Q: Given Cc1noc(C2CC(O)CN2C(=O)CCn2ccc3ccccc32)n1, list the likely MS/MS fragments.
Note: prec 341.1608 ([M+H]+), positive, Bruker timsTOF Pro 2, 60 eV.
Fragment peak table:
130.066	100
128.050	4
103.055	13
86.060	9
77.039	7
68.050	5
Ion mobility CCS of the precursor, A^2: 176.2
